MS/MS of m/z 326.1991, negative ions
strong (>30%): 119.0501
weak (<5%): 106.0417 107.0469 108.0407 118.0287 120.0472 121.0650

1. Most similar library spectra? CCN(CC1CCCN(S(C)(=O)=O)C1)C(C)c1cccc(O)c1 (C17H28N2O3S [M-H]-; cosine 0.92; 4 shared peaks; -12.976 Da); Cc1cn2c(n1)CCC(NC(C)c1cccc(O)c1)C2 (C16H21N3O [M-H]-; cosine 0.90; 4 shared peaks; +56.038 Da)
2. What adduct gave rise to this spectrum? [M-H]-
3. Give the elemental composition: C18H25N5O
4. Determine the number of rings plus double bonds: 9
5. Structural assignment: CNc1cc(N2CCCC2CNC(C)c2cccc(O)c2)ncn1
6. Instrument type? Bruker timsTOF Pro 2
7. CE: 60 eV
8. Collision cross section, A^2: 179.9
